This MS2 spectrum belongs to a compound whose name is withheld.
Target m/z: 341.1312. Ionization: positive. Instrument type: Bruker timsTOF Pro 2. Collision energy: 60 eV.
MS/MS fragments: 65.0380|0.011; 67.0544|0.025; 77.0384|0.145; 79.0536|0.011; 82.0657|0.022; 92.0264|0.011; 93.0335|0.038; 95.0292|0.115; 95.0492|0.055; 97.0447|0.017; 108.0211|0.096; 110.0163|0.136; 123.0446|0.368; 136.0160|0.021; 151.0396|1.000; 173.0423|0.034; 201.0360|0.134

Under [M+H]+, neutral M equals 341.1312 - 1.0073 = 340.1239 Da.
Taking C16H18F2N2O4 from the 70 candidates at 10 ppm (+1.4 ppm error, RDBE 8).
My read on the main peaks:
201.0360 C9H7F2O3+, loss of C7H12N2O
173.0423 C8H7F2O2+, loss of C8H12N2O2
123.0446 C7H7O2+, loss of C9H12F2N2O2
95.0492 C6H7O+, loss of C10H12F2N2O3
93.0335 C6H5O+, loss of C10H14F2N2O3
77.0384 C6H5+, loss of C10H14F2N2O4; phenyl
Cleavage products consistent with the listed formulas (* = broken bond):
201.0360 *C(=O)c1ccc(OC(F)F)c(OC)c1
173.0423 *c1ccc(OC(F)F)c(OC)c1
123.0446 *Oc1ccc(*)cc1OC
Final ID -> COc1cc(C(=O)N2C3CCC2CC(=O)NC3)ccc1OC(F)F | C16H18F2N2O4
